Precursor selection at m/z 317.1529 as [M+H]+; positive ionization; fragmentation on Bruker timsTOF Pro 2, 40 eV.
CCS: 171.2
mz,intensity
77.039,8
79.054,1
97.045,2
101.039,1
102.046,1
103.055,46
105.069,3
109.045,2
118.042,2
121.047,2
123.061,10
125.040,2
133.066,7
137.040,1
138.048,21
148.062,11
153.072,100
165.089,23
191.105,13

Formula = C15H17FN6O
Smiles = COc1cccc(F)c1C(C)Nc1nc(N)c2cnn(C)c2n1
Name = N6-[1-(2-fluoro-6-methoxyphenyl)ethyl]-1-methyl-1H-pyrazolo[3,4-d]pyrimidine-4,6-diamine
